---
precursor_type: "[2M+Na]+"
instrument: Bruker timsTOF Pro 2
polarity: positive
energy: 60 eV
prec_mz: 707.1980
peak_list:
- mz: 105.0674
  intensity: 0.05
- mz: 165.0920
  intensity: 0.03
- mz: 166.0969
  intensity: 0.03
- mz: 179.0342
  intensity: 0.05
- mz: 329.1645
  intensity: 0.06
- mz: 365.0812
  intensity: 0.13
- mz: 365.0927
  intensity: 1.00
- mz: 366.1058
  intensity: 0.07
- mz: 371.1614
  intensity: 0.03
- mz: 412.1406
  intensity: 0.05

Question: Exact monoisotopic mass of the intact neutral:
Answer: 342.1038
Question: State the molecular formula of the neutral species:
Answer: C18H18N2O3S
Question: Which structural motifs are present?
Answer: amide; methoxy; benzene ring; thiazole
Question: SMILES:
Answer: COCC(NC(=O)c1ccc2ncsc2c1)c1cccc(OC)c1
